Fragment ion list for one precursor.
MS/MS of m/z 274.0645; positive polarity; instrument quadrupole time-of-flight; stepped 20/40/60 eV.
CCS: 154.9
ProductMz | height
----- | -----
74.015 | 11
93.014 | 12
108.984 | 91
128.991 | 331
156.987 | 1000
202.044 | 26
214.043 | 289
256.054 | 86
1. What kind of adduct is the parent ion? [M+H]+
2. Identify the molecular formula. C12H13ClFNO3
3. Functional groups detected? carboxylic acid; amide; benzene ring; aryl fluoride; aryl chloride
4. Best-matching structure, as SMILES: O=C(O)CCN(CC)C(=O)c1cc(Cl)ccc1F
